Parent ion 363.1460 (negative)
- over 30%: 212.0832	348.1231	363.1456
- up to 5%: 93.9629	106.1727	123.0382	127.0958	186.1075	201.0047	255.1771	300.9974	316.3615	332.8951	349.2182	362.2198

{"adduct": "[M-H]-", "candidate_formulas": "C20H28O2S2 (+0.6 ppm), C20H20N4O3 (-0.7 ppm), C11H27F2N4O3PS (+6.4 ppm), C12H24F4N4O2S (-6.4 ppm), C17H30Cl2N2S (+7.1 ppm); 80 CHNOPSFCl formulas within 10 ppm", "formula": "C20H20N4O3", "groups": "amide; benzene ring; pyridine", "name": "3-[2-(3,5-dimethyl-1,2-oxazol-4-yl)propanamido]-N-(pyridin-2-yl)benzamide", "smiles": "Cc1noc(C)c1C(C)C(=O)Nc1cccc(C(=O)Nc2ccccn2)c1", "instrument": "Bruker timsTOF Pro 2", "collision_energy": "20 eV", "ccs": "200.7"}
